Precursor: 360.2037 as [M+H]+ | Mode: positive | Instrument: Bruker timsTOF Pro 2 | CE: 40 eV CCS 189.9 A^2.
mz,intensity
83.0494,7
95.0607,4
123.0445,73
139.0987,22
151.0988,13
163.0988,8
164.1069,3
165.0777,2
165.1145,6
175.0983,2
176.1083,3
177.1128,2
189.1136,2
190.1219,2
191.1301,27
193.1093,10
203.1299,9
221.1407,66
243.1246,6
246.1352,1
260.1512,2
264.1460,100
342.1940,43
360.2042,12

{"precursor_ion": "C18H26N5O3+", "fragments": "342.1940 C18H24N5O2+; 264.1460 C12H18N5O2+; 221.1407 C11H17N4O+; 191.1301 C10H15N4+; 123.0445 C7H7O2+", "neutral_losses": "H2O (water) to 342.1940", "formula": "C18H25N5O3", "rdbe": "9", "groups": "amide, furan, pyrimidine", "smiles": "Cc1cc(C)c(C(=O)NC2CCOCC2Nc2cc(N(C)C)ncn2)o1"}
